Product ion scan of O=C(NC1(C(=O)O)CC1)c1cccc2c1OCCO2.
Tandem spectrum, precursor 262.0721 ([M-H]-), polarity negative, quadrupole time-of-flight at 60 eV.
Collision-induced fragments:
**above 30% of base peak** 91.019 [C6H3O-]; 92.027 [C6H4O-]; 109.030 [C6H5O2-]
**5-30%** 79.019 [C5H3O-]; 108.022 [C6H4O2-]; 131.037 [C8H5NO-]; 132.047 [C8H6NO-]; 135.044 [C8H7O2-]; 159.033 [C9H5NO2-]
**below 5%** 65.003 [C4HO-]; 93.034 [C6H5O-]; 107.014 [C6H3O2-]; 118.029 [C7H4NO-]; 133.016; 134.023 [C7H4NO2-]; 144.044; 146.060 [C9H8NO-]; 160.041 [C9H6NO2-]; 172.040 [C10H6NO2-]
